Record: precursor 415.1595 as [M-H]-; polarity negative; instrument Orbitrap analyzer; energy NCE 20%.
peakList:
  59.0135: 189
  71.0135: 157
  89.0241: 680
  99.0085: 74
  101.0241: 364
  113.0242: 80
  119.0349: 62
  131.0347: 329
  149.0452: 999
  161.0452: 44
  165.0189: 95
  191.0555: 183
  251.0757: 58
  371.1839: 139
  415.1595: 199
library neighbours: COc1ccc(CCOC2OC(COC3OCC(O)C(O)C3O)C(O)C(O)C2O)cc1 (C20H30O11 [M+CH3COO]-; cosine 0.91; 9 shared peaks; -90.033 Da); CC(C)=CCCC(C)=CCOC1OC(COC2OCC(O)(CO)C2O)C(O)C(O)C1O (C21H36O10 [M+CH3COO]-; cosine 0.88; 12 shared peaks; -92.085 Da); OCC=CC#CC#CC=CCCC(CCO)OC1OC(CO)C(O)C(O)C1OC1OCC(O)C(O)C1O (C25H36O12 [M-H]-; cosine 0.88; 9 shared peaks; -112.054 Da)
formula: C19H28O10
np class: Shikimates and Phenylpropanoids / Phenylethanoids (C6-C2) / Phenylethanoids
groups: alcohol; glycoside; benzene ring
smiles: OC1(CO)COC(OCC2OC(OCCc3ccccc3)C(O)C(O)C2O)C1O
name: Icariside D1
